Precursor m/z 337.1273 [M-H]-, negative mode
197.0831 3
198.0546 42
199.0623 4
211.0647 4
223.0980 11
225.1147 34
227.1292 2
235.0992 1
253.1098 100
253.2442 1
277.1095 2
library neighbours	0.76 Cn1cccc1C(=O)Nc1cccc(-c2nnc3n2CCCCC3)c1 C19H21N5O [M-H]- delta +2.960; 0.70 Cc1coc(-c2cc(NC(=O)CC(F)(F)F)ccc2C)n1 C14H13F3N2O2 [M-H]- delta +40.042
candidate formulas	C12H24FN4O2PS (+1.2 ppm), C13H18N6O5 (+2.1 ppm), C16H17F3N4O (-2.6 ppm), C8H19ClF4N8 (-3.4 ppm), C15H27ClO4S (+8.0 ppm); 61 CHNOPSFCl formulas within 10 ppm
formula	C16H17F3N4O
precursor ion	C16H16F3N4O-
groups	amide; benzene ring; trifluoromethyl
smiles	O=C(CC(F)(F)F)Nc1cccc(-c2nnc3n2CCCCC3)c1
instrument	Bruker timsTOF Pro 2
collision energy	40 eV
ccs	188.4
